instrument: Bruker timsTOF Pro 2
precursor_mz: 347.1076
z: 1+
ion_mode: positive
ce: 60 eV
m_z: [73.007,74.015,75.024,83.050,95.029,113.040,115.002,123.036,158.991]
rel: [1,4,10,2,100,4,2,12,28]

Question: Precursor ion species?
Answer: [M+H]+
Question: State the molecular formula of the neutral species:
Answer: C14H19FN2O5S
Question: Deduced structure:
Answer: CC(NC(=O)CCNS(=O)(=O)c1ccc(F)cc1)C(C)C(=O)O
Question: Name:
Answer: 3-[3-(4-fluorobenzenesulfonamido)propanamido]-2-methylbutanoic acid
